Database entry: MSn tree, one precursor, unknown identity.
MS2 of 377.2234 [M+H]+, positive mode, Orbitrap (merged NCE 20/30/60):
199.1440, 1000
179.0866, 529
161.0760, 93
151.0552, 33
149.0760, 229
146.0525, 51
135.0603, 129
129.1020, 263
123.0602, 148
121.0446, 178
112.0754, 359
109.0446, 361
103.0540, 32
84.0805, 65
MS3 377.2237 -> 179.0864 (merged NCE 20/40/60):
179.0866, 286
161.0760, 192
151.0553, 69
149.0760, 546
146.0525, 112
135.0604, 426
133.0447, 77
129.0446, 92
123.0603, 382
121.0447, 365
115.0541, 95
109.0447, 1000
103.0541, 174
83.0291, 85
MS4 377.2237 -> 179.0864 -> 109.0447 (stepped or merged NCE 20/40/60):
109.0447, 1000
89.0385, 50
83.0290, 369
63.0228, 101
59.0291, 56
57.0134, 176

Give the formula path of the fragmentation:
C21H30FN2O3+ -(C10H18N2O2)-> C11H12FO+ -(C4H6O)-> C7H6F+
Formula: C21H29FN2O3
Smiles: CC(C)C(=O)N1CCC(C(=O)NC2(c3ccc(F)cc3)CCOCC2)CC1
